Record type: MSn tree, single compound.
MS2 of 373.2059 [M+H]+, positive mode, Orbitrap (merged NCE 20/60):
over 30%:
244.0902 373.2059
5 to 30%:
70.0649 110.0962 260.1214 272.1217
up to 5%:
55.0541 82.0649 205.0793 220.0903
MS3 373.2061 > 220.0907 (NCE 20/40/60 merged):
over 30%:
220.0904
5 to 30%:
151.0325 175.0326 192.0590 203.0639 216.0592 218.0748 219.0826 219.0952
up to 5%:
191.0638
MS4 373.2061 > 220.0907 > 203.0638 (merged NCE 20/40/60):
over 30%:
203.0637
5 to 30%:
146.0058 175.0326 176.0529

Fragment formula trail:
C20H29N4OS+ -(C9H15NO)-> C11H14N3S+ -(H3N)-> C11H11N2S+
Composition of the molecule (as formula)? C20H28N4OS. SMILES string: Cc1nc(NC2CCN(C3CCOCC3)C2)c2c3c(sc2n1)CCCC3.
